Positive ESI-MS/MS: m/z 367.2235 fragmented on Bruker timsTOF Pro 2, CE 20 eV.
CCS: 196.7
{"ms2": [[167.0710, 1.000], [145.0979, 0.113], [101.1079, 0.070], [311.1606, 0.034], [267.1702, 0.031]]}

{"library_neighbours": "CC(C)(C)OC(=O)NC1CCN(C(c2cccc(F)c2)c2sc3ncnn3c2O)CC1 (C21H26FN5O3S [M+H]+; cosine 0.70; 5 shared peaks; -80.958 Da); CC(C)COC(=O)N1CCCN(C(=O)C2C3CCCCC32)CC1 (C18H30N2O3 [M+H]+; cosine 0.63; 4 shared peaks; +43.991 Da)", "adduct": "[M+H]+", "neutral_mass": "366.2155", "formula": "C19H30N2O5", "fragments": "167.0710 C9H11O3+, 145.0979 C6H13N2O2+, 101.1079 C5H13N2+", "smiles": "COC(=O)c1oc(C(C)N2CCN(C(=O)OC(C)(C)C)C(C)C2)cc1C", "name": "tert-butyl 4-{1-[5-(methoxycarbonyl)-4-methylfuran-2-yl]ethyl}-2-methylpiperazine-1-carboxylate"}
